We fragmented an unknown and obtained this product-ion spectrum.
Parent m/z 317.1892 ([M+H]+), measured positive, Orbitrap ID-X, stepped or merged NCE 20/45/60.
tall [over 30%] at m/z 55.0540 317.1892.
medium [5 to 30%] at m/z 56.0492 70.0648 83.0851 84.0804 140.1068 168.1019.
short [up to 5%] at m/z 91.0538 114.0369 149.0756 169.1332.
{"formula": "C15H28N2O3S", "smiles": "O=S(=O)(C1CCCCC1)N1CCC(N2CCOCC2)CC1", "name": "4-[1-(cyclohexanesulfonyl)piperidin-4-yl]morpholine"}
